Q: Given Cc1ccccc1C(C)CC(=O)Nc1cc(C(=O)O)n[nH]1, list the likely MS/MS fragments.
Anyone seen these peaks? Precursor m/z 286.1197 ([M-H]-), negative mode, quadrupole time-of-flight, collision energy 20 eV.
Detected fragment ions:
201.103 = 100, 242.130 = 33 "C14H16N3O-", 286.121 = 33 "C15H16N3O3-", 176.108 = 22 "C11H14NO-", 82.042 = 17 "C3H4N3-", 65.015 = 4 "C3HN2-"
Collision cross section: 170.3
